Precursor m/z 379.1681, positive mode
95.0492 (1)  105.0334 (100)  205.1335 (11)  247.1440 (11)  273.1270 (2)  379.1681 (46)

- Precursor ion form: [M+H]+
- Identify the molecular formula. C19H26N2O4S
- Major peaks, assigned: 247.1440 C14H19N2O2+; 205.1335 C12H17N2O+; 105.0334 C7H5O+
- How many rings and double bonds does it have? 8
- SMILES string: O=C(CS(=O)(=O)C1CCCC1)N1CCCN(C(=O)c2ccccc2)CC1
- Instrument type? Orbitrap ID-X
- Collision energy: 20% (normalized)
